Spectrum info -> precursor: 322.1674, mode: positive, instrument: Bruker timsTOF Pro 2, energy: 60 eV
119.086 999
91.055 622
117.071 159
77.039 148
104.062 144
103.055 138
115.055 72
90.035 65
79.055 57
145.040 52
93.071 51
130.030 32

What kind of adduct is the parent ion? [M+H]+. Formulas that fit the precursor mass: C12H24ClF4N3 (+2.0 ppm), C12H21F2N5O3 (-3.5 ppm), C18H19N5O (+3.6 ppm), C13H19F4N5 (+7.7 ppm); 24 CHNOPSFCl formulas within 10 ppm. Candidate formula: C18H19N5O. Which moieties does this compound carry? amide, benzene ring. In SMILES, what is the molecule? Cc1ccc(CN(C)C(=O)c2ccc(-c3nnn[nH]3)cc2)c(C)c1.
